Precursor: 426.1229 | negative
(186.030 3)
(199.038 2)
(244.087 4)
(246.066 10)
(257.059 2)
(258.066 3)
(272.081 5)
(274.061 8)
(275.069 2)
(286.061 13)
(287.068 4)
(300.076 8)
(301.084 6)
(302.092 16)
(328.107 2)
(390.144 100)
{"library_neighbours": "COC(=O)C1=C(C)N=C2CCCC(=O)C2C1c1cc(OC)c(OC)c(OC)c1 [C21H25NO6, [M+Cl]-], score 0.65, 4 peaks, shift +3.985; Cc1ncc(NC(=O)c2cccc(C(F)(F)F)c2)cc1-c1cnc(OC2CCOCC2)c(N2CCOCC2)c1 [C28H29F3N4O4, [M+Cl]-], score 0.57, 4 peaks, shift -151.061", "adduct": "[M+Cl]-", "neutral_mass": "391.1532", "formula": "C22H21N3O4", "fragments": "390.144 C22H20N3O4-", "rdbe": "14", "class": "Benzodiazines", "smiles": "C1COCCOc2cc3ncnc(Nc4cccc(C#C)c4)c3cc2OCCO1", "name": "Icotinib", "instrument": "Orbitrap ID-X, MSn scans merged into one pseudo-MS2", "collision_energy": "merged NCE 15/20/40/60"}
